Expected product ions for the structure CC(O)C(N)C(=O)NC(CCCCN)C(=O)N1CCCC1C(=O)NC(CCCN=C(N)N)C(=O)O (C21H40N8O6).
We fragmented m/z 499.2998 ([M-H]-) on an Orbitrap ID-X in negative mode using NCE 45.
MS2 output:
(73.040, 9.9)
(131.082, 20.9)
(173.103, 23.1)
(181.134, 14.4)
(184.108, 30.0)
(184.144, 52.6)
(210.124, 9.5)
(226.166, 25.5)
(228.134, 83.1)
(270.156, 100.0) "C11H20N5O3-"
(413.251, 16.9) "C18H33N6O5-"
(455.273, 10.2) "C19H35N8O5-"
